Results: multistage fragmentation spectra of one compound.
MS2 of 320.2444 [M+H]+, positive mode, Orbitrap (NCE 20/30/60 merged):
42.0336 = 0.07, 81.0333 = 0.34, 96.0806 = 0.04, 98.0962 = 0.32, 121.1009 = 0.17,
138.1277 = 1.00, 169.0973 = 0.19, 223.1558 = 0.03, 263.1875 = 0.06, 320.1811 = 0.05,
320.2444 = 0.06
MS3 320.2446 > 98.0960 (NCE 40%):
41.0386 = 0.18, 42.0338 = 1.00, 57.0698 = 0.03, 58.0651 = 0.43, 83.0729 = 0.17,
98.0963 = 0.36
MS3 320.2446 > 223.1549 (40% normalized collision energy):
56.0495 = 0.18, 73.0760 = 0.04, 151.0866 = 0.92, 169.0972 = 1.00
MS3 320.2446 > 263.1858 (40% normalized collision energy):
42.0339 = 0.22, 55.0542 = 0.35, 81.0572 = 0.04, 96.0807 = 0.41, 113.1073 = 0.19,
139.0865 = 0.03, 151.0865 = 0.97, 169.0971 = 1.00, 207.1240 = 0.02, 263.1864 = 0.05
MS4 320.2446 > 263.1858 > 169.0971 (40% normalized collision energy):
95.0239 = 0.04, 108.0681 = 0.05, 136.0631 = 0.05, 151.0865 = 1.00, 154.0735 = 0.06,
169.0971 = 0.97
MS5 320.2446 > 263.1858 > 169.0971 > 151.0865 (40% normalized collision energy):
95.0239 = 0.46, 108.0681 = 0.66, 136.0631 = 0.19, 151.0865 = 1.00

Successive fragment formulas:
C17H30N5O+ -(C11H18N4O)-> C6H12N+
C17H30N5O+ -(C6H11N)-> C11H19N4O+
C17H30N5O+ -(C3H7N)-> C14H23N4O+
Question: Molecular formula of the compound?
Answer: C17H29N5O
Question: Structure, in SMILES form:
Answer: CC1(C)CC(=NNC(=O)c2cc(C(C)(C)C)[nH]n2)CC(C)(C)N1
